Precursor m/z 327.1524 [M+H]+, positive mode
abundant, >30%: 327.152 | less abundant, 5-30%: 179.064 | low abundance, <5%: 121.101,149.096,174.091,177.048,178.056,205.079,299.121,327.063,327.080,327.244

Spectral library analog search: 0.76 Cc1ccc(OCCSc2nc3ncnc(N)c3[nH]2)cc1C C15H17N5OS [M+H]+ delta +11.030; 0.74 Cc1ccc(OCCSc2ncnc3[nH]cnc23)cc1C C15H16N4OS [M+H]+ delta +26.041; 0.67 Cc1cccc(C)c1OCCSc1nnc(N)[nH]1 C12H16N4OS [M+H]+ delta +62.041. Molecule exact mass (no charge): 326.1453. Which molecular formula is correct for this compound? C19H22N2OS. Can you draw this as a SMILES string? CCn1c(SCCOc2ccc(C)c(C)c2)nc2ccccc21. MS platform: Orbitrap ID-X. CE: 20% (normalized).
